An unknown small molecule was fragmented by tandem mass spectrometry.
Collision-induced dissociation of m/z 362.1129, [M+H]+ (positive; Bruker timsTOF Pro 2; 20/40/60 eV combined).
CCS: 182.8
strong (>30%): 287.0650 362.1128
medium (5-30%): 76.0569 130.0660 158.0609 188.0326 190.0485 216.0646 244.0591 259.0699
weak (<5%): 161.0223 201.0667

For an [M+H]+ ion, the uncharged species has mass 362.1129 - 1.0073 = 361.1056 Da.
Accurate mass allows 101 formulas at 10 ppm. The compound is C15H15F4N3O3 (+1.9 ppm, 8 rings plus double bonds).
The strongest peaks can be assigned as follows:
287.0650 C12H10F3N2O3+, loss of C3H6FN
158.0609 C7H9FNO2+, loss of C8H7F3N2O
130.0660 C6H9FNO+, loss of C9H7F3N2O2
76.0569 C3H7FN+, loss of C12H9F3N2O3
The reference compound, FC(F)(F)Oc1cccc(N2CCC(NC(=O)N3CC(F)C3)C2=O)c1, has the formula C15H15F4N3O3.
